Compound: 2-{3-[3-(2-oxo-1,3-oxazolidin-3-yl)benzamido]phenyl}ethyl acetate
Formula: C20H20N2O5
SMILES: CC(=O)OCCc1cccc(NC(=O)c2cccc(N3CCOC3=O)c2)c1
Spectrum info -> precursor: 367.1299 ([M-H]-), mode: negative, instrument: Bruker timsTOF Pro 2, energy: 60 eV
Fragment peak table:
Tall [over 30%]: [86.0255 [C3H4NO2-]]
Medium [5 to 30%]: [118.0654 [C8H8N-] / 162.0554 [C9H8NO2-]]
Short [up to 5%]: [132.0443 [C8H6NO-]]
